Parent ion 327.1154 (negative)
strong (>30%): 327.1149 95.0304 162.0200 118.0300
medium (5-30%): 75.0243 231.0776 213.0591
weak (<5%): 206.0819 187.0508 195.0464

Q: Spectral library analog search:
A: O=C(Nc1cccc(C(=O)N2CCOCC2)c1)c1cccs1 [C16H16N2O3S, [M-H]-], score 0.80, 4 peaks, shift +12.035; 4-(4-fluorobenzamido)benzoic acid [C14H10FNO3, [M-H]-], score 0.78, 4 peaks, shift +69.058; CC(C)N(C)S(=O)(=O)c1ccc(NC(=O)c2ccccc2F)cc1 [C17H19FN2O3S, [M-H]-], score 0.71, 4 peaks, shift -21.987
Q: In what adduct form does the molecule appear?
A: [M-H]-
Q: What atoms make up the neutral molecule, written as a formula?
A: C18H17FN2O3
Q: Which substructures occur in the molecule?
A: amide, benzene ring, morpholine, aryl fluoride
Q: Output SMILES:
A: O1CCN(C(=O)c2ccc(NC(=O)c3cccc(F)c3)cc2)CC1
Q: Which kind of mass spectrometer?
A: Bruker timsTOF Pro 2
Q: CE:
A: 40 eV
Q: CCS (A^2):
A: 183.9
